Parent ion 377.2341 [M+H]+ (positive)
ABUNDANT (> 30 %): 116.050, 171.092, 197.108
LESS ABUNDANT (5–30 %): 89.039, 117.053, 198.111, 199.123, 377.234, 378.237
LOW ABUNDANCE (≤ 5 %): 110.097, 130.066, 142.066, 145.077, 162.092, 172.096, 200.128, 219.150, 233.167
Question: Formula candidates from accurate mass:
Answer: C23H28N4O (+1.4 ppm), C15H29F5N4O (+1.8 ppm), C12H28N10O4 (-7.1 ppm); 38 CHNOPSFCl formulas within 10 ppm
Question: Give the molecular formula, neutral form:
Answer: C23H28N4O
Question: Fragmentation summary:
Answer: 233.167 C14H21N2O+, 219.150 C13H19N2O+, 199.123 C13H15N2+, 197.108 C13H13N2+, 171.092 C11H11N2+, 162.092 C10H12NO+, 116.050 C8H6N+, 89.039 C7H5+
Question: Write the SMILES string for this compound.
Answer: N#Cc1ccc(CN2CCC(NC3CCCOC3c3ccncc3)CC2)cc1
Question: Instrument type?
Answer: Bruker timsTOF Pro 2
Question: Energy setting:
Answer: stepped 20/40/60 eV
Question: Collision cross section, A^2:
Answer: 185.6
